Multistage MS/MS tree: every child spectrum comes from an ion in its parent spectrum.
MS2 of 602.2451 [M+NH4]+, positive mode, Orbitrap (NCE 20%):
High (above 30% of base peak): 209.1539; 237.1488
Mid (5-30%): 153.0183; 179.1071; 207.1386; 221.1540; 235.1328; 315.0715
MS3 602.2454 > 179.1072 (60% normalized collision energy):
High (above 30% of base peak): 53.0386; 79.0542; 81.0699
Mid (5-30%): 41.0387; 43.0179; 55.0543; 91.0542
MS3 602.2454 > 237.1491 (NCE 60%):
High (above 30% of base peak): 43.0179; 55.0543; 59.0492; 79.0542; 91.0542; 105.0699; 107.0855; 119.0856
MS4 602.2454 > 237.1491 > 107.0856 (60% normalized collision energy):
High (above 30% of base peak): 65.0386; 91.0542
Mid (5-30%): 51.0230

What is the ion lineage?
C27H40NO14+ -(C16H25NO12)-> C11H15O2+
C27H40NO14+ -(C13H19NO11)-> C14H21O3+ -(C6H10O3)-> C8H11+
FORMULA	C27H36O14
SMILES	CC(C)(O)C=C1C(=O)C(C)(C)C(=O)C(C)(C)C1(O)OC1OC(COC(=O)c2cc(O)c(O)c(O)c2)C(O)C(O)C1O
